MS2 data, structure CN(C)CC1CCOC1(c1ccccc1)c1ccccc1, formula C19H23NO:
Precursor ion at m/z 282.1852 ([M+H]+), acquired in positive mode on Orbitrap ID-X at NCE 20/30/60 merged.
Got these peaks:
strong (>30%): 282.186 [C19H24NO+] 58.065 [C3H8N+]
medium (5-30%): 183.081 [C13H11O+] 105.033 [C7H5O+] 55.054 [C4H7+]
weak (<5%): 91.054 [C7H7+]
